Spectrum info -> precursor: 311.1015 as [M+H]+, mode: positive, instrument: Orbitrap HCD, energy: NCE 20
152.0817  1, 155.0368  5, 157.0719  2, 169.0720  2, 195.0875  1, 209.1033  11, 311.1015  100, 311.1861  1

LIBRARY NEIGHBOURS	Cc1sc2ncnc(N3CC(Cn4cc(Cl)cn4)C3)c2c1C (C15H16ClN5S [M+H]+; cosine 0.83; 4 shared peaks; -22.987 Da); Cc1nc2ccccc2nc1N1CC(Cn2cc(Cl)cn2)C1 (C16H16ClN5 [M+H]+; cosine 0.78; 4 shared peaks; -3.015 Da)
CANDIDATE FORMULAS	C12H15ClN6O2 (-0.9 ppm), C13H18F3O3P (-1.1 ppm), C10H16F6N2S (+1.2 ppm), C7H16Cl2N10 (+1.9 ppm), C15H13F3N2O2 (+4.2 ppm); 29 CHNOPSFCl formulas within 5 ppm
FORMULA	C12H15ClN6O2
FRAGMENTS	209.1033 C9H13N4O2+, 155.0368 C7H8ClN2+
RDBE	8
SMILES	COc1nc(OC)nc(N2CC(Cn3cc(Cl)cn3)C2)n1
